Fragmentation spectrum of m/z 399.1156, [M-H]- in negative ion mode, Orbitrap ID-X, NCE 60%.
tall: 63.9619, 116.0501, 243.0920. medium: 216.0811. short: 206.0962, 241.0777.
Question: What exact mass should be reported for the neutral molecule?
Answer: 400.1245
Question: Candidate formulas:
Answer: C15H20N4O9 (-0.4 ppm), C13H20ClF3N6O3 (-2.2 ppm), C16H27ClFO6P (+2.7 ppm), C24H20N2O2S (-4.2 ppm), C18H19F3N2O5 (-4.3 ppm); 87 CHNOPSFCl formulas within 5 ppm
Question: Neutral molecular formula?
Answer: C24H20N2O2S
Question: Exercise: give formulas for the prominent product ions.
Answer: 243.0920 C17H11N2-, 116.0501 C8H6N-, 63.9619 O2S-
Question: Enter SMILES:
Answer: O=S(=O)(Cc1ccccc1)N1C=Cc2ccccc2C1c1c[nH]c2ccccc12
Question: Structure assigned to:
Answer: IBR2
